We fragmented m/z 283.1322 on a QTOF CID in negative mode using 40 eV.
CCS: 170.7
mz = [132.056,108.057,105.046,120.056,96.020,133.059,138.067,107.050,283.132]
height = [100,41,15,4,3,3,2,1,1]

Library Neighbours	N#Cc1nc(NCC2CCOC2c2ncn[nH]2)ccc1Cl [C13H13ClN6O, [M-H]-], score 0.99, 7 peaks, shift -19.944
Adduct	[M-H]-
Formula	C14H16N6O
Smiles	Cc1ccc(NCC2CCOC2c2ncn[nH]2)nc1C#N
